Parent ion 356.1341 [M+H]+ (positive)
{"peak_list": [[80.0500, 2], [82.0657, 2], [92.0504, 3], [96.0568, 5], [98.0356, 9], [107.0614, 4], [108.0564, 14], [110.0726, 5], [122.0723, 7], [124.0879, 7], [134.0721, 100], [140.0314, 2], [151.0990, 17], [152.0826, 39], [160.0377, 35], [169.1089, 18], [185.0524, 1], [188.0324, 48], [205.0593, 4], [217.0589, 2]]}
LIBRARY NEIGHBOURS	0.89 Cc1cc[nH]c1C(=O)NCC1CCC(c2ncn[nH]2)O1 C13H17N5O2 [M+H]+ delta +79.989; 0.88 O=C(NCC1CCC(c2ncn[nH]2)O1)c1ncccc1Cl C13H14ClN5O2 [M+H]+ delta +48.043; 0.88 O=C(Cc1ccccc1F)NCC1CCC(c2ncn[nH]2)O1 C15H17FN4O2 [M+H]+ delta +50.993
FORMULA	C15H16F3N5O2
GROUPS	amide; pyridine; trifluoromethyl
SMILES	FC(F)(F)c1ccncc1CC(=O)NCC1CCC(c2ncn[nH]2)O1
INSTRUMENT	Bruker timsTOF Pro 2
COLLISION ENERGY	40 eV
CCS	175.2
